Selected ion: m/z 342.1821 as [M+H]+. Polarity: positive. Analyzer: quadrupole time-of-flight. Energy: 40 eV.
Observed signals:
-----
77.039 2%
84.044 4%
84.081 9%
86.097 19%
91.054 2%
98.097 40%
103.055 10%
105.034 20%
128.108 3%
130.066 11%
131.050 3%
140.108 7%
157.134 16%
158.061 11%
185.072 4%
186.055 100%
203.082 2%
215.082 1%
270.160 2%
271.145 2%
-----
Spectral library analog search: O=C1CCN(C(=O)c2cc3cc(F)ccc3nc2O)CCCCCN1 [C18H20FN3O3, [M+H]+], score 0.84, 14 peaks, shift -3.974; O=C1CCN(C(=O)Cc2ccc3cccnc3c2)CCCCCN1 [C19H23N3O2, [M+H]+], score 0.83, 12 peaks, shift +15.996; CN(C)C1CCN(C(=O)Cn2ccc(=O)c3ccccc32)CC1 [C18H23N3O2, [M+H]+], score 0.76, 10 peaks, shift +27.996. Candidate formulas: C19H23N3O3 (+2.6 ppm), C9H21F6N7 (-4.2 ppm), C14H32ClN3S2 (+6.5 ppm), C16H27N3O3S (-7.3 ppm); 41 CHNOPSFCl formulas within 10 ppm. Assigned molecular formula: C19H23N3O3. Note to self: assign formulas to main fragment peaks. 186.055 C11H8NO2+; 158.061 C10H8NO+; 157.134 C8H17N2O+; 140.108 C8H14NO+; 130.066 C9H8N+; 84.044 C4H6NO+. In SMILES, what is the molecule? O=C1CCN(C(=O)Cc2cc(-c3ccccc3)on2)CCCCCN1.
